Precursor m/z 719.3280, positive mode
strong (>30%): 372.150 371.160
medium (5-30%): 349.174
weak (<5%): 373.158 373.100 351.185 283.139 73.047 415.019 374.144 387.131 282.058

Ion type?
[2M+Na]+
What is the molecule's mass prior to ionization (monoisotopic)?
348.1685
Which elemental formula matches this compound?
C18H24N2O5
What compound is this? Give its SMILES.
CC(=O)N(CC(=O)O)CC1CN(C(=O)Cc2ccccc2C)CCO1
Exam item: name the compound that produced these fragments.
2-[N-({4-[2-(2-methylphenyl)acetyl]morpholin-2-yl}methyl)acetamido]acetic acid
MS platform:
Bruker timsTOF Pro 2
CE:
40 eV
Collision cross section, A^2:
250.1
